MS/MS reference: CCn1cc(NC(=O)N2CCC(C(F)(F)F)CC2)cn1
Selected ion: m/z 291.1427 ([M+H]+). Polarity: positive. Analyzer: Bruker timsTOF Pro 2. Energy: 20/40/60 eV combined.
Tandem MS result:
30-100%: 138.0667 [C6H8N3O+],110.0354 [C4H4N3O+],291.1434 [C12H18F3N4O+] | 5-30%: 154.0843 [C6H11F3N+] | 0-5%: 82.0400 [C3H4N3+],97.0451 [C6H6F+]
Collision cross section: 170.2
